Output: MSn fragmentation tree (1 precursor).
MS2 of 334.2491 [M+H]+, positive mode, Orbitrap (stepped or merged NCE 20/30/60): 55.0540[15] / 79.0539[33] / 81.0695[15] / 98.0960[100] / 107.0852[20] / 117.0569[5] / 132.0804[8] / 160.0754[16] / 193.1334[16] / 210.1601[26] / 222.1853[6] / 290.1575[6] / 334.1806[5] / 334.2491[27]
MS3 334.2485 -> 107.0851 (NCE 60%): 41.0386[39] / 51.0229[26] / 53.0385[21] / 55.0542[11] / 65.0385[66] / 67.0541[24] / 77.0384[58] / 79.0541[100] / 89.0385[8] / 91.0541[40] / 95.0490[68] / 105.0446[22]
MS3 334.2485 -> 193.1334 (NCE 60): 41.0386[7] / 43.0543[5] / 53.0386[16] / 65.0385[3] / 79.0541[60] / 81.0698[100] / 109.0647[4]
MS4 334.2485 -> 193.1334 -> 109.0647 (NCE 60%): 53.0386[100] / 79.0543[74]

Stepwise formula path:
C19H32N3O2+ -(C11H21N3O2)-> C8H11+
C19H32N3O2+ -(C8H15NO)-> C11H17N2O+ -(C4H8N2)-> C7H9O+
- State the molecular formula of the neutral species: C19H31N3O2
- Compound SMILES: CC(C)c1noc(C2(NC(=O)CCC3CCCC3)CCCCC2)n1
